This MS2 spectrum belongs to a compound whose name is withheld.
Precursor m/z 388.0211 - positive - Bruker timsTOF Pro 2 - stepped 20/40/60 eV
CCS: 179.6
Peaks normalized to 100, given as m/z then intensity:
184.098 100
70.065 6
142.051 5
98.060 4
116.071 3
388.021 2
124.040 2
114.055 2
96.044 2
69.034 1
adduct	[M+H]+
formula	C15H18BrNO4S
smiles	O=C(O)C1CCN(C(=O)CCCS(=O)c2ccc(Br)cc2)C1
